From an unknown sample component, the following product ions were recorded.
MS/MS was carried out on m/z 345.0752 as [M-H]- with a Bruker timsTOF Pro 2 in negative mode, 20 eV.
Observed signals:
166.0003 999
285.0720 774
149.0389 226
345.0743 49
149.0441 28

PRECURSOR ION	C14H18FN2O3S2-
FORMULA	C14H19FN2O3S2
NAME	2-(4-fluorophenyl)-N-[2-(thiomorpholine-4-sulfonyl)ethyl]acetamide
SMILES	O=C(Cc1ccc(F)cc1)NCCS(=O)(=O)N1CCSCC1
